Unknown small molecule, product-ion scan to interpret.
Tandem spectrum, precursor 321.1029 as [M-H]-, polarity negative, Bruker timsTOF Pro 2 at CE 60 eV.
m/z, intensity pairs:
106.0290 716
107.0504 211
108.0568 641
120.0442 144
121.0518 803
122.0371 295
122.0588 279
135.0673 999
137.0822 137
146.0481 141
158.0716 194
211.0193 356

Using [M-H]-, the arithmetic 321.1029 + 1.0073 gives 322.1102 Da for M.
Mass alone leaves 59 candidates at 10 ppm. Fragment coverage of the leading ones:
C12H12F2N8O -0.1 ppm, 100%
C14H18N4O3S +0.7 ppm, 100%
C14H16ClFN6 -2.2 ppm, 100%
C9H13F3N8O2 -3.7 ppm, 100%
C14H18N4O3S and C12H12F2N8O tie on the fragments. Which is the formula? C14H18N4O3S (+0.7 ppm, RDBE 8).
My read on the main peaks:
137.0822 C6H9N4-, loss of C8H8O3S
135.0673 C6H7N4-, loss of C8H10O3S
121.0518 C5H5N4-, loss of C9H12O3S
108.0568 C5H6N3-, loss of C9H11NO3S
107.0504 C7H7O-, loss of C7H10N4O2S
Proposed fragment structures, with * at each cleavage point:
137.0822 *Nc1nc(C2CC2)nn1C
135.0673 *Nc1nc(C2CC2)nn1C
121.0518 *Nc1nc(C2CC2)nn1*
108.0568 *c1nc(C2CC2)nn1*
Here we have N-(3-cyclopropyl-1-methyl-1H-1,2,4-triazol-5-yl)-2-methoxy-5-methylbenzene-1-sulfonamide, C14H18N4O3S, whose SMILES is COc1ccc(C)cc1S(=O)(=O)Nc1nc(C2CC2)nn1C.
